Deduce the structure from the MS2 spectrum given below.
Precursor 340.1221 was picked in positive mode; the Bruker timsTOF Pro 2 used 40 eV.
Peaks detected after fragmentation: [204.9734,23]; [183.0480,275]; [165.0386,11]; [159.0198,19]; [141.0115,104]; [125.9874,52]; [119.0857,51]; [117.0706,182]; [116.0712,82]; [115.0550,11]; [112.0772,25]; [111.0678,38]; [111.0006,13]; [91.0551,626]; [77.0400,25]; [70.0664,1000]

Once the [M+H]+ adduct is accounted for, M = 340.1221 - 1.0073 = 339.1148 Da.
Taking C16H21NO5S from the 64 candidates at 10 ppm (+2.3 ppm error, RDBE 7).
Reading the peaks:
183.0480 C9H11O2S+, loss of C7H11NO3
119.0857 C9H11+, loss of C7H11NO5S
117.0706 C9H9+, loss of C7H13NO5S
116.0712 C5H10NO2+, loss of C11H12O3S
111.0678 C6H9NO+, loss of C10H13O4S
91.0551 C7H7+, loss of C9H15NO5S; benzyl/tropylium
70.0664 C4H8N+, loss of C12H14O5S; pyrrolinium (proline/pyrrolidine immonium)
Note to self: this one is O=C(O)C1CCCN1C(=O)CS(=O)(=O)CCCc1ccccc1, C16H21NO5S.
